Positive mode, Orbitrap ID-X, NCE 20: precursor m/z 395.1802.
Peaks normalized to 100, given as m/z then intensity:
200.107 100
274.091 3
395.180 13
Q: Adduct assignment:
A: [M+H]+
Q: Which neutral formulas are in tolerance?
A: C28H23FO (-0.9 ppm), C19H29ClF2O4 (+1.7 ppm), C23H26N2O2S (+3.6 ppm), C15H23ClN10O (-4.0 ppm), C22H28ClFO3 (+4.6 ppm); 56 CHNOPSFCl formulas within 5 ppm
Q: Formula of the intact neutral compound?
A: C23H26N2O2S
Q: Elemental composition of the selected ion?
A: C23H27N2O2S+
Q: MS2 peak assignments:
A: 200.107 C13H14NO+
Q: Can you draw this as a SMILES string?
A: CCc1ccc(-c2nc(CSCC(=O)NCCc3ccccc3)c(C)o2)cc1
Q: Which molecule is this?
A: iCRT3
